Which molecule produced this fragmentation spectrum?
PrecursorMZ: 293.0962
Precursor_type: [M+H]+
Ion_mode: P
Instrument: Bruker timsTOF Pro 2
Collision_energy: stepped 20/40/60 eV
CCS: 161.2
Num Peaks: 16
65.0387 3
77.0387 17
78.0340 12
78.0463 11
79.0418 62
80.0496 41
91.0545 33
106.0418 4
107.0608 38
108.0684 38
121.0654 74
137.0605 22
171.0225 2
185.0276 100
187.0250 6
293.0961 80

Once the [M+H]+ adduct is accounted for, M = 293.0962 - 1.0073 = 292.0889 Da.
formula_candidates=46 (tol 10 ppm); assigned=C14H16N2O3S; error=+2.6 ppm; rdbe=8
Which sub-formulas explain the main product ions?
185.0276 C8H9O3S+, loss of C6H8N2
121.0654 C8H9O+, loss of C6H8N2O2S
108.0684 C6H8N2+, loss of C8H9O3S
107.0608 C6H7N2+, loss of C8H10O3S
91.0545 C7H7+, loss of C7H10N2O3S
80.0496 C5H6N+, loss of C9H11NO3S
79.0418 C5H5N+, loss of C9H12NO3S
The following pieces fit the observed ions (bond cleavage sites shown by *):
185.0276 *S(=O)(=O)c1ccc(OC)cc1C
121.0654 *c1ccc(OC)cc1C
108.0684 *N(C)c1ccccn1
107.0608 *N(C)c1ccccn1
Final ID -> COc1ccc(S(=O)(=O)N(C)c2ccccn2)c(C)c1 | C14H16N2O3S
A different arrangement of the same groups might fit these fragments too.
